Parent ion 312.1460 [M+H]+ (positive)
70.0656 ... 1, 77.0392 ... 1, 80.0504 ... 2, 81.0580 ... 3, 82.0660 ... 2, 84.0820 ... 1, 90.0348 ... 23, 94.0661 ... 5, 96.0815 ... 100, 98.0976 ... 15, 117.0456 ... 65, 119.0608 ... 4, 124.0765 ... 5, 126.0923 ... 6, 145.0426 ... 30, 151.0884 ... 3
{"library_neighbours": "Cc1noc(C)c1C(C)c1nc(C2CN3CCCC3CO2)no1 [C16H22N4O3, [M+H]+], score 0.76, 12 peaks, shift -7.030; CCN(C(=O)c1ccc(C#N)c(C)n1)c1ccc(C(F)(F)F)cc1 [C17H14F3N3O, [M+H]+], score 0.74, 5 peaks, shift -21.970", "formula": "C16H17N5O2", "precursor_ion": "C16H18N5O2+", "smiles": "c1nc2cc(-c3nc(C4CN5CCCC5CO4)no3)ccc2[nH]1", "instrument": "Bruker timsTOF Pro 2", "collision_energy": "60 eV", "ccs": "182.1"}
